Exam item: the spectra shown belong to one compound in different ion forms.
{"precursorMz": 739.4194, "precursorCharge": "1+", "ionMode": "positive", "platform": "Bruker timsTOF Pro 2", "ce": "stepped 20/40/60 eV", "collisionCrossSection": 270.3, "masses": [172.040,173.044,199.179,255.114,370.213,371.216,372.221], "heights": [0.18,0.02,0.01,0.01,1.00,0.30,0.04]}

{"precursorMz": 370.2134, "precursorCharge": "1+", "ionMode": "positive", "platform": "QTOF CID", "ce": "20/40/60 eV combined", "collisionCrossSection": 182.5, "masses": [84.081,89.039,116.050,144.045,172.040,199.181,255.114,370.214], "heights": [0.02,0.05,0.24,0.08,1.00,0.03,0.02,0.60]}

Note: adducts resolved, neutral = 369.2061 from 739.4194 as [2M+H]+; 369.2061 from 370.2134 as [M+H]+.
What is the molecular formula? C21H27N3O3
Top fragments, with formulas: from the [2M+H]+ precursor, 370.213 C21H28N3O3+, 172.040 C10H6NO2+
Resolved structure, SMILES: N1(C(=O)c2cccc3ccc(O)nc23)CCC(N2CC(C)OC(C)C2)CC1
